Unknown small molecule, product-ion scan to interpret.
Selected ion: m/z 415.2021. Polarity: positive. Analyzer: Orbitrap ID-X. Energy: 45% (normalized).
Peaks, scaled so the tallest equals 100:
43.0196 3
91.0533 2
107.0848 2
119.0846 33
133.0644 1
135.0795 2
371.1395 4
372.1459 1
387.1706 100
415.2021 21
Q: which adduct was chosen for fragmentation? [M]+
Chemical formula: C26H27N2O3+
SMILES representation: CCOC(=O)c1ccccc1-c1c2ccc(=[N+](C)C)cc-2oc2cc(N(C)C)ccc12
Compound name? tetramethylrhodamine ethyl ester(1+)
